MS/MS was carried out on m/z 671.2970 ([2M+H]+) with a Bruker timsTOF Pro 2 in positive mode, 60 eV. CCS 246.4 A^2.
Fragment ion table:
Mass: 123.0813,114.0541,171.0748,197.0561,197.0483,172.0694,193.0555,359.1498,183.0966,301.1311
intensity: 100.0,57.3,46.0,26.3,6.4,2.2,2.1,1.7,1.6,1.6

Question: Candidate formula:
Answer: C14H20F3N3O3
Question: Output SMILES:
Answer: CN(CC(F)(F)F)C(=O)CNC(=O)NC(C)c1cc(C)oc1C
